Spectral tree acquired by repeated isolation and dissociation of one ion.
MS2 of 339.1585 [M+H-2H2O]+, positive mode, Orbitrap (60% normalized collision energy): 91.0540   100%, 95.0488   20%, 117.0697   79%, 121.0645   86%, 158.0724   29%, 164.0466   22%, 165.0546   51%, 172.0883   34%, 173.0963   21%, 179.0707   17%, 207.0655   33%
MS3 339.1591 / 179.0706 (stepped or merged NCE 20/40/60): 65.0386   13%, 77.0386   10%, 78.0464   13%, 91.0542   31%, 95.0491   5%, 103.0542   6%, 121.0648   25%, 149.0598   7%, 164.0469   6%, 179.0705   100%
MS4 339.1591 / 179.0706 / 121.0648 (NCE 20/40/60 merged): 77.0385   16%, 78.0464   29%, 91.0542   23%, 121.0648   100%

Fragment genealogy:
C21H23O4+, minus C11H12O gives C10H11O3+, minus C2H2O2 gives C8H9O+
formula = C21H26O6
smiles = COc1cc(CCc2ccc(OCC(O)C(C)(C)O)cc2)cc2c1OCO2
